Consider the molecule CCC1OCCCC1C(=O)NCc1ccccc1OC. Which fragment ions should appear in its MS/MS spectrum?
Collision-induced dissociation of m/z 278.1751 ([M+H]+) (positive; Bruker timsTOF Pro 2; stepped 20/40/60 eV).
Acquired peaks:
ABUNDANT [> 30 %]: 91.055 [C7H7+]; 121.066 [C8H9O+]
LESS ABUNDANT [5–30 %]: 93.070 [C7H9+]; 113.097 [C7H13O+]; 141.091 [C8H13O2+]; 278.176 [C16H24NO3+]
LOW ABUNDANCE [≤ 5 %]: 138.092 [C8H12NO+]
